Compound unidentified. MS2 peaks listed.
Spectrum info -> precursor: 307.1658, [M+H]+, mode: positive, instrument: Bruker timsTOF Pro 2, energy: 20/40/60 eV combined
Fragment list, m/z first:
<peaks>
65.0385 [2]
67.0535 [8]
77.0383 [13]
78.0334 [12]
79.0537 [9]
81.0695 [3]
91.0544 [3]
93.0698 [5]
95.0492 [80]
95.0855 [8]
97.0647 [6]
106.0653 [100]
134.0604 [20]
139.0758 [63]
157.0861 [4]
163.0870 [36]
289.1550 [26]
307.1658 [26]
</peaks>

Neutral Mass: 306.1580
Formula: C16H22N2O4
Rdbe: 7
Smiles: c1(CC)cccnc1C(=O)NCC(C(=O)O)C1CCOCC1
